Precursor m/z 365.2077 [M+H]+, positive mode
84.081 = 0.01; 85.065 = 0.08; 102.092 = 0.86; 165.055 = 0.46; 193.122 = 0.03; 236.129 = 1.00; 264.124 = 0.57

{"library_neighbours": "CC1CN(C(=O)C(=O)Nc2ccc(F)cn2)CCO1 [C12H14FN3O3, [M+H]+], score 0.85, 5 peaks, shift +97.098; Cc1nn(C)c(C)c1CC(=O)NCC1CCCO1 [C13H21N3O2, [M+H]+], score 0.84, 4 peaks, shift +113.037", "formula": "C19H28N2O5", "smiles": "COc1cc(OC)cc(C(=O)NC(C(=O)NCC2CCCO2)C(C)C)c1", "instrument": "Bruker timsTOF Pro 2", "collision_energy": "20 eV", "ccs": "195.8"}
